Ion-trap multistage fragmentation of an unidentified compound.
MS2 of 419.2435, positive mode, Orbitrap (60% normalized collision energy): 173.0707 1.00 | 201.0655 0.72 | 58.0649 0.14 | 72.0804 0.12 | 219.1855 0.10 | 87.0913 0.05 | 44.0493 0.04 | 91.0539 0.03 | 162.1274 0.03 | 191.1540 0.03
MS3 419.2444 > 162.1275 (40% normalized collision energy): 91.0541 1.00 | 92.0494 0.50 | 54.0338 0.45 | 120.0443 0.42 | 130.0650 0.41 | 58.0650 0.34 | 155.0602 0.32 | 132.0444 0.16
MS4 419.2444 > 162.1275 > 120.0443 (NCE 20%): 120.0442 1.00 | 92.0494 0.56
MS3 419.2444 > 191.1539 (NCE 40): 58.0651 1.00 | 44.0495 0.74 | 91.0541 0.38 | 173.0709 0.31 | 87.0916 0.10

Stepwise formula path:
C25H31N4O2+ -(C14H15N3O2)-> C11H16N+
C25H31N4O2+ -(C13H12N2O2)-> C12H19N2+
Adduct: [M+H]+
Formula: C25H30N4O2
Smiles: O=C(CCc1nc2ccccc2c(=O)[nH]1)N1CCCN(CCCc2ccccc2)CC1
